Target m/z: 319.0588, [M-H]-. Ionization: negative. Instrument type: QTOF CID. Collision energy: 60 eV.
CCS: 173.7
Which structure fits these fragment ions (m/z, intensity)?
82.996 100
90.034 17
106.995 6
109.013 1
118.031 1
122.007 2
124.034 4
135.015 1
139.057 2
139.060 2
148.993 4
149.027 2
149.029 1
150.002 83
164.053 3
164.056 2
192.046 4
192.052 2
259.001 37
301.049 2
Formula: C15H16N2O2S2
Smiles: CC1CCc2c(sc(NC(=O)c3cccs3)c2C(N)=O)C1
